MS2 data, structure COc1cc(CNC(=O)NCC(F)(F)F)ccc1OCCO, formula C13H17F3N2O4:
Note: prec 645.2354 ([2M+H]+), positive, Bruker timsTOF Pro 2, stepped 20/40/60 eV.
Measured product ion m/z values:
LARGE, >30%: 137.061, 169.086 [C9H13O3+], 181.086 [C10H13O3+]
MEDIUM, 5-30%: 123.044 [C7H7O2+], 125.061, 151.075 [C9H11O2+], 155.042
